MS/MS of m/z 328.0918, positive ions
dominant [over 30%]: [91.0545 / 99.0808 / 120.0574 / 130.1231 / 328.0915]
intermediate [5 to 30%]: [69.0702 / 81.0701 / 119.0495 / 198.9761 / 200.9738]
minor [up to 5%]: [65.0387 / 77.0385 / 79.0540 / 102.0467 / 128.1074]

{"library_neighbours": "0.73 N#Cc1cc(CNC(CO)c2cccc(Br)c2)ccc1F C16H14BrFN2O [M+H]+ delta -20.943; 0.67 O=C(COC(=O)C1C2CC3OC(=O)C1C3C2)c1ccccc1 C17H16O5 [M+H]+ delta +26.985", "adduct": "[M+H]+", "neutral_mass": "327.0834", "formula": "C15H22BrNO2", "precursor_ion": "C15H23BrNO2+", "diagnostic_ions": "91.0545 = benzyl/tropylium", "smiles": "CN(CC1CCOCC1)C(CO)c1cccc(Br)c1", "name": "2-(3-bromophenyl)-2-{methyl[(oxan-4-yl)methyl]amino}ethan-1-ol", "instrument": "Bruker timsTOF Pro 2", "collision_energy": "20/40/60 eV combined", "ccs": "171.5"}
